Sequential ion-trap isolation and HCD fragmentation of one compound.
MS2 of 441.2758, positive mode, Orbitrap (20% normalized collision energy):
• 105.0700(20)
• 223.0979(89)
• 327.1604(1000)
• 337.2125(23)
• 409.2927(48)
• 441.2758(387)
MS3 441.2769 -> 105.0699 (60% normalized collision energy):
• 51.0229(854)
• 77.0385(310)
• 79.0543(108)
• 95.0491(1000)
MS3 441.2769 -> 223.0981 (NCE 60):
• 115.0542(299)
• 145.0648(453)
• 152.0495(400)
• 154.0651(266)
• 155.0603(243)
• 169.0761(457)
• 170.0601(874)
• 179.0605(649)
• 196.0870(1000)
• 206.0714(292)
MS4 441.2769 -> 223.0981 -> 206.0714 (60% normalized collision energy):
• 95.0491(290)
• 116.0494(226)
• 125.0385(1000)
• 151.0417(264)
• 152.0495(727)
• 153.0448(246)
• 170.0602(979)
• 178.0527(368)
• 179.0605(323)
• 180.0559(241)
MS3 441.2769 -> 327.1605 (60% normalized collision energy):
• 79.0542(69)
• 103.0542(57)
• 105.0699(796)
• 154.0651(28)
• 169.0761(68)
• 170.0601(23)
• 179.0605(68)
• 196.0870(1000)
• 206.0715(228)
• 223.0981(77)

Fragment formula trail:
C27H33N6+ -(C19H24N6)-> C8H9+
C27H33N6+ -(C14H22N2)-> C13H11N4+ -(H3N)-> C13H8N3+
C27H33N6+ -(C6H14N2)-> C21H19N4+
Adduct	[M+H]+
Formula	C27H32N6
Smiles	CCN1CCN(Cc2ccc(-c3cc4c(NC(C)c5ccccc5)ncnc4[nH]3)cc2)CC1
Name	6-[4-[(4-ethylpiperazin-1-yl)methyl]phenyl]-N-[(1R)-1-phenylethyl]-1,7-dihydropyrrolo[2,3-d]pyrimidin-4-imine
